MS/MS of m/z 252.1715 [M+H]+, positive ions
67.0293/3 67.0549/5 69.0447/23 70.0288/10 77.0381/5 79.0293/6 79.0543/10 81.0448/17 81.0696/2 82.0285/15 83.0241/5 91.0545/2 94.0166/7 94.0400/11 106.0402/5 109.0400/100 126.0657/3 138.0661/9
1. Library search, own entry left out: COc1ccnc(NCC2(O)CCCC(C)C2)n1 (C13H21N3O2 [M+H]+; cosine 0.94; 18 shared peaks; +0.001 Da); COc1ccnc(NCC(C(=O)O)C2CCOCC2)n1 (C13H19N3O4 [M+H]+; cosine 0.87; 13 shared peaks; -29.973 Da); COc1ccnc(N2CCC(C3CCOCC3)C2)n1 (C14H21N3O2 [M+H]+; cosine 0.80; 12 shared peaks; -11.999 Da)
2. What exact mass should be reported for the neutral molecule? 251.1634
3. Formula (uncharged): C13H21N3O2
4. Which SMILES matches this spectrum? COc1ccnc(NCC2CCOC2C(C)C)n1
5. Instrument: Bruker timsTOF Pro 2
6. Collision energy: 60 eV
7. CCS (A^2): 159.2
